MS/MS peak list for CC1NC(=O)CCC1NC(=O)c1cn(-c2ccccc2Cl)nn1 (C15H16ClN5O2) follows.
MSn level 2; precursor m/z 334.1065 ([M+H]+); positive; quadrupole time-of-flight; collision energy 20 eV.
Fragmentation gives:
mass/charge	334.1074	306.1006	289.0752	178.0062	152.0270	129.1030	112.0763
int	0.15	0.15	0.09	1.00	0.09	0.08	0.49
